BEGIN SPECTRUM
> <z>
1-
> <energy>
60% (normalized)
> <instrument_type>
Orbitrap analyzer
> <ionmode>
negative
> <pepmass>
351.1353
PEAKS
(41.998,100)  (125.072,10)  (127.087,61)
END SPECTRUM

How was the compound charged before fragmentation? [M-H]-. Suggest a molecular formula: C20H20N2O4. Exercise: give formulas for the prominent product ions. 127.087 C6H11N2O-, 125.072 C6H9N2O-, 41.998 CNO-. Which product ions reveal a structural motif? 41.998 = cyanate. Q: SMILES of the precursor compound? NC(=O)C1CCN(C(=O)c2ccccc2-c2ccccc2C(=O)O)CC1.
